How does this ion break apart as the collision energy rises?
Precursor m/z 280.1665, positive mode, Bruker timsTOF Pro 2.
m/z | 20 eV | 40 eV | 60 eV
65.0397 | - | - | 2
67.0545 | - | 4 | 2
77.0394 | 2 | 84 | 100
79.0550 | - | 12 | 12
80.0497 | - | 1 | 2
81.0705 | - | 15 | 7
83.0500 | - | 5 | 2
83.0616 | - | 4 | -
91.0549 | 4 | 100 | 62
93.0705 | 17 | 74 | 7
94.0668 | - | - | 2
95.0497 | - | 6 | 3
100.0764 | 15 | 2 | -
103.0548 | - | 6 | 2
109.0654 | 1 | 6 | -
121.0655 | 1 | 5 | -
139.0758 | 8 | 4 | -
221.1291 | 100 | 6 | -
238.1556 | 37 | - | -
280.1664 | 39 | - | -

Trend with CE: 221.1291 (C12H17N2O2+) dominant early, 77.0394 (C6H5+) dominant late.
ADDUCT: [M+H]+
FORMULA: C14H21N3O3
SMILES: C12(CCOCC1)CC2c1nc(C(C)(C)NC(C)=O)no1
